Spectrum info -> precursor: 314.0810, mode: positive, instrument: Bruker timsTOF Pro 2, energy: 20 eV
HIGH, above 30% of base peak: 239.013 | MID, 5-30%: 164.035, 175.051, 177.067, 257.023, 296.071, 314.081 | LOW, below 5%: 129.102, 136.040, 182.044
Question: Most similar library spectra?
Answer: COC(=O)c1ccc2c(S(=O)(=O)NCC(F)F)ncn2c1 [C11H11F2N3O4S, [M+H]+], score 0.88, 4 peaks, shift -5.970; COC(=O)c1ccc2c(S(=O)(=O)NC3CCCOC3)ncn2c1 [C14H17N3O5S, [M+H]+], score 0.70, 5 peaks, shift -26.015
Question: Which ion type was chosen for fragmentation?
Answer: [M+H]+
Question: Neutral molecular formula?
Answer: C12H15N3O5S
Question: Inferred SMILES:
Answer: COC(=O)c1ccc2c(S(=O)(=O)NCC(C)O)ncn2c1
